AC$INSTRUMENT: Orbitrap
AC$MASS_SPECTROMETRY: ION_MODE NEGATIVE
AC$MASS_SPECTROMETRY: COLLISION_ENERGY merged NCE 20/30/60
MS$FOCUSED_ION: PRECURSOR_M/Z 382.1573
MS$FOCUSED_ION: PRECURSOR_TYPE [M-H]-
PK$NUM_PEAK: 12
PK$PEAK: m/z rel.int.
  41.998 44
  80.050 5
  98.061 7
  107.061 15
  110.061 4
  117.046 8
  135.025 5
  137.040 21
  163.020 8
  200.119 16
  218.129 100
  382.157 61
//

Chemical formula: C21H22FN3O3
Putative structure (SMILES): NC(=O)C1CCN(c2ccccc2NC(=O)C2Cc3cc(F)ccc3O2)CC1
